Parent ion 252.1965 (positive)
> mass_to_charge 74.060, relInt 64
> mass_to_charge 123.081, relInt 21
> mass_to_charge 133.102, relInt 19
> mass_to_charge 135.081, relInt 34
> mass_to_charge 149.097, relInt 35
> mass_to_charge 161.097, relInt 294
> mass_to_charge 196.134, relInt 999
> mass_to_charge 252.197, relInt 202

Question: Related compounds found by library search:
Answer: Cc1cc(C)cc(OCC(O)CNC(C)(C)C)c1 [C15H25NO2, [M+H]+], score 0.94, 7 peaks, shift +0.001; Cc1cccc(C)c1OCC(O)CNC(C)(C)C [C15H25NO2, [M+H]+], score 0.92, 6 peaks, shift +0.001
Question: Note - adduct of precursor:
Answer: [M+H]+
Question: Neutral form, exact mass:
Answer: 251.1885
Question: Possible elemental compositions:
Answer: C12H26FNO3 (-1.8 ppm), C15H25NO2 (+2.8 ppm), C10H26ClN5 (+6.2 ppm); 5 CHNOPSFCl formulas within 10 ppm
Question: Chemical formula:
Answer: C15H25NO2
Question: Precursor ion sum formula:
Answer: C15H26NO2+
Question: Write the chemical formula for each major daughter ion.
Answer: 196.134 C11H18NO2+; 161.097 C11H13O+; 74.060 C3H8NO+
Question: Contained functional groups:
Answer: alcohol; secondary amine; benzene ring
Question: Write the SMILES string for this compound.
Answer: Cc1ccc(OCC(O)CNC(C)(C)C)cc1C
Question: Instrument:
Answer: Bruker timsTOF Pro 2
Question: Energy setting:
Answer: 20 eV
Question: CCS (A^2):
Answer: 165.2
